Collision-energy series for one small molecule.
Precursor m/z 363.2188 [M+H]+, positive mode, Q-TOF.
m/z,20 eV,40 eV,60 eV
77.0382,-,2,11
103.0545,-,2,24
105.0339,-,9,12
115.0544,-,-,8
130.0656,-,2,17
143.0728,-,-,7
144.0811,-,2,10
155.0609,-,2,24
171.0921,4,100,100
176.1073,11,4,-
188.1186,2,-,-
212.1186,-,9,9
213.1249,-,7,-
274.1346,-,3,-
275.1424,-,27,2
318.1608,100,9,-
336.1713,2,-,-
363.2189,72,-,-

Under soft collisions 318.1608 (C20H20N3O+) leads; under hard collisions 171.0921 (C11H11N2+) leads.
fragments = 318.1608 C20H20N3O+; 176.1073 C11H14NO+; 171.0921 C11H11N2+; 155.0609 C10H7N2+; 130.0656 C9H8N+; 105.0339 C7H5O+; 103.0545 C8H7+; 77.0382 C6H5+
formula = C22H26N4O
smiles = CC(NCc1cccc(-c2cnn(C)c2)c1)c1ccc(C(=O)N(C)C)cc1
